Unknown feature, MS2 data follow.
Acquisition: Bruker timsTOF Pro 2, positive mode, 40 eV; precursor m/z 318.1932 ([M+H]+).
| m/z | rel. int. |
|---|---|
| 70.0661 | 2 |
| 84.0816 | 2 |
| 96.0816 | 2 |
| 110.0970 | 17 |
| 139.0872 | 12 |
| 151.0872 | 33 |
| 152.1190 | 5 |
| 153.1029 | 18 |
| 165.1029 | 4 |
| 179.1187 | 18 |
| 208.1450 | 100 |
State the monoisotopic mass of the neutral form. 317.1852
Formula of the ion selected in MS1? C16H24N5O2+
MS2 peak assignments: 208.1450 C11H18N3O+; 179.1187 C10H15N2O+; 165.1029 C9H13N2O+; 153.1029 C8H13N2O+; 152.1190 C8H14N3+; 151.0872 C8H11N2O+; 139.0872 C7H11N2O+; 110.0970 C7H12N+
m/z 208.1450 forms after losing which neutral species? C5H6N2O
Can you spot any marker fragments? 84.0816 = tetrahydropyridinium (piperidine type)
Provide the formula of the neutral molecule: C16H23N5O2
Hydrogen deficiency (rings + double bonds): 8
2D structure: CCc1nnc(C2CCCN(Cc3nc(C4CC4)no3)C2C)o1
So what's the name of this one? (2S,3S)-1-[(3-cyclopropyl-1,2,4-oxadiazol-5-yl)methyl]-3-(5-ethyl-1,3,4-oxadiazol-2-yl)-2-methylpiperidine
